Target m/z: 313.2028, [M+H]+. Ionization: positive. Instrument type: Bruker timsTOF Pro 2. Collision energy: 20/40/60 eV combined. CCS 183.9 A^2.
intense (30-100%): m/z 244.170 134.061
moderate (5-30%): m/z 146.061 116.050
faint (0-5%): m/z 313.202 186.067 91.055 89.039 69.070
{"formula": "C18H24N4O", "smiles": "CC(C)CC1(CNC(=O)c2ccccc2Cn2cncn2)CC1", "name": "N-{[1-(2-methylpropyl)cyclopropyl]methyl}-2-[(1H-1,2,4-triazol-1-yl)methyl]benzamide"}
